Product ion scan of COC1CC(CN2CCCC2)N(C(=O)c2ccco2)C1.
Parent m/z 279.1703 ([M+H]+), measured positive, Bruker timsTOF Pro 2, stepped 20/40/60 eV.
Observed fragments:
MZ | I [%] | annotation
279.173 | 100 | C15H23N2O3+
208.097 | 93 | C11H14NO3+
95.013 | 72 | C5H3O2+
128.106 | 14 | C7H14NO+
177.088 | 9 | 
176.072 | 9 | C10H10NO2+
67.019 | 9 | C4H3O+
136.113 | 8 | C9H14N+
148.076 | 7 | C9H10NO+
121.065 | 6 | C8H9O+
91.056 | 6 | C7H7+
135.033 | 5 | C7H5NO2+
CCS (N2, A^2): 164.5
